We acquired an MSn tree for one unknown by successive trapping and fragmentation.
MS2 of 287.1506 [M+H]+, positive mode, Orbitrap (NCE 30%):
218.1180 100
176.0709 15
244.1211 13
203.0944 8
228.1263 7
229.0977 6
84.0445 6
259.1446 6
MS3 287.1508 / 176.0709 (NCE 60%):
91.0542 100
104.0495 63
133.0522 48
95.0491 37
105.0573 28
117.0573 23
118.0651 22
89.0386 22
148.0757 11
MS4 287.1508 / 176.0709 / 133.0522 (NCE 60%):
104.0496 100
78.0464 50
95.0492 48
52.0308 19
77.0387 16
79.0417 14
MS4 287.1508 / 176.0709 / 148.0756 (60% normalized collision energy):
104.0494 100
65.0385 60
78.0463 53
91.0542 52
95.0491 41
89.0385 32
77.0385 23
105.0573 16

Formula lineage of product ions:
C15H19N4O2+, minus C5H9N3 gives C10H10NO2+, minus C2H3O gives C8H7NO+
C15H19N4O2+, minus C5H9N3 gives C10H10NO2+, minus CO gives C9H10NO+
{"formula": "C15H18N4O2", "smiles": "COc1ccc2c(c1)CCCCN2C(=O)c1cn(C)nn1"}
